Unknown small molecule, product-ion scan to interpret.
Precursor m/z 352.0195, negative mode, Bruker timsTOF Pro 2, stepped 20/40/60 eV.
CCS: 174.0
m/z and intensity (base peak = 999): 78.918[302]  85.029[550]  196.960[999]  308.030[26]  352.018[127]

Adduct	[M-H]-
Neutral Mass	353.0263
Formula	C15H16BrNO4
Groups	carboxylic acid; amide; benzene ring; morpholine; aryl bromide
Smiles	O=C(O)C1(C(=O)N2CCOC(c3ccc(Br)cc3)C2)CC1
